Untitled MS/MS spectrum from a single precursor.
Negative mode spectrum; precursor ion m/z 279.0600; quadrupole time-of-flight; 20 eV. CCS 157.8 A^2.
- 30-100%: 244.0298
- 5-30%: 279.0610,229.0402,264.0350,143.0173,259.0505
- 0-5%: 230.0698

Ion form [M-H]-; neutral M computed as 279.0600 + 1.0073 = 280.0673.
For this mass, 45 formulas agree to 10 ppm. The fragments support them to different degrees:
C13H10F2N2O3 +4.7 ppm, 99%
C9H9FN8S +6.4 ppm, 99%
C8H11ClF2N6O +7.8 ppm, 99%
C7H11F2N6O2P +8.4 ppm, 99%
C16H9FN2O2 +8.8 ppm, 99%
On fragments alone C13H10F2N2O3 and C9H9FN8S are a draw. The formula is C13H10F2N2O3 (+4.7 ppm, RDBE 9).
With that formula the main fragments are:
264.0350 C12H6F2N2O3-, loss of a methyl radical (CH3)
244.0298 C12H5FN2O3-, loss of CH4F
For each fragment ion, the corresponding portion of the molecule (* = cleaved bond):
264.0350 *Oc1cc(F)c(NC(=O)c2ncccc2O)cc1F
Final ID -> COc1cc(F)c(NC(=O)c2ncccc2O)cc1F | C13H10F2N2O3
